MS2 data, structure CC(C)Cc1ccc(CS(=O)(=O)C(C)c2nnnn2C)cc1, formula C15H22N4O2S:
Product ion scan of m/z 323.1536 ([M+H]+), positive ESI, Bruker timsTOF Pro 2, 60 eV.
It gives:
**Abundant (>30%)** 105.070
**Less abundant (5-30%)** 77.039 79.054 91.055 103.055
**Low abundance (<5%)** 147.117
Ion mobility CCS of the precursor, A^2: 172.0
